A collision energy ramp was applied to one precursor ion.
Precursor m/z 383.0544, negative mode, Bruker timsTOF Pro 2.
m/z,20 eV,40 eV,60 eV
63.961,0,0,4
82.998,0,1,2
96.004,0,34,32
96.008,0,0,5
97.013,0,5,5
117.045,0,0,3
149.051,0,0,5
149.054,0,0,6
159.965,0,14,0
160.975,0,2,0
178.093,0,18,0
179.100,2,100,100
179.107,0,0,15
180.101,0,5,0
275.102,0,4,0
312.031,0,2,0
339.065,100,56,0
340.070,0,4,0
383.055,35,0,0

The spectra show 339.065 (C15H16FN2O2S2-) as the strongest signal at low energy, with 179.100 (C10H12FN2-) taking its place at high energy.
1. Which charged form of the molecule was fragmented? [M-H]-
2. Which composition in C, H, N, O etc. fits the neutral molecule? C16H17FN2O4S2
3. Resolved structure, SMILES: Cc1sc(C(=O)O)cc1S(=O)(=O)Nc1cc(F)cc(N2CCCC2)c1
4. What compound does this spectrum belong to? 4-{[3-fluoro-5-(pyrrolidin-1-yl)phenyl]sulfamoyl}-5-methylthiophene-2-carboxylic acid
